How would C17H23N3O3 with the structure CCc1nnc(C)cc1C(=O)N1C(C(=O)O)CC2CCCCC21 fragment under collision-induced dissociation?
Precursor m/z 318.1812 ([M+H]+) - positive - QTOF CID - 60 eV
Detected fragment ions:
Less abundant:
79.0551 [C6H7+] 80.0507 [C5H6N+] 81.0706 [C6H9+] 91.0549 [C7H7+] 94.0657 [C6H8N+] 95.0614 [C5H7N2+] 107.0609 [C6H7N2+] 110.0602 [C6H8NO+] 124.1124 [C8H14N+] 133.0765 [C8H9N2+] 147.0895 166.0978 [C8H12N3O+] 167.0819
Abundant:
77.0392 [C6H5+] 108.0688 [C6H8N2+] 121.0765 [C7H9N2+] 122.0847 [C7H10N2+] 123.0922 [C7H11N2+] 149.0715 [C8H9N2O+] 151.0870 [C8H11N2O+]
